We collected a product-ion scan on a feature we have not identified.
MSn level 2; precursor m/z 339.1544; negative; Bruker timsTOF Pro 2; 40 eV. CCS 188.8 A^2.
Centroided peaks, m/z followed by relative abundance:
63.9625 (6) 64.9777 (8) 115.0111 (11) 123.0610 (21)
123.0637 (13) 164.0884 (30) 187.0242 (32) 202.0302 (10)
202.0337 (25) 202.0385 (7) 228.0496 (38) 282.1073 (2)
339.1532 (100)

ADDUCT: [M-H]-
NEUTRAL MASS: 340.1621
PRECURSOR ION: C17H24FN2O2S-
FRAGMENTS: 228.0496 C10H11FNO2S-; 123.0610 C8H8F-; 63.9625 O2S-
FORMULA: C17H25FN2O2S
RDBE: 6
GROUPS: tertiary amine, sulfonamide, benzene ring, piperidine, aryl fluoride
SMILES: Cc1cc(S(=O)(=O)NC2CCN(CC3CC3)CC2)cc(C)c1F
NAME: N-[1-(cyclopropylmethyl)piperidin-4-yl]-4-fluoro-3,5-dimethylbenzene-1-sulfonamide
